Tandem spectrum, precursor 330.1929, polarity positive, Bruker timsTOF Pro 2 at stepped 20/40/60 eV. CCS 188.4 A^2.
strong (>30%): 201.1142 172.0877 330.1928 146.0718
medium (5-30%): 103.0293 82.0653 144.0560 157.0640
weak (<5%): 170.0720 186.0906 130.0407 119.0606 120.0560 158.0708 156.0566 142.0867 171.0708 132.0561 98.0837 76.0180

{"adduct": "[M+H]+", "formula": "C17H23N5O2", "smiles": "N#Cc1ccnc(N2CCN(CCC(=O)N3CCOCC3)CC2)c1", "name": "2-{4-[3-(morpholin-4-yl)-3-oxopropyl]piperazin-1-yl}pyridine-4-carbonitrile"}
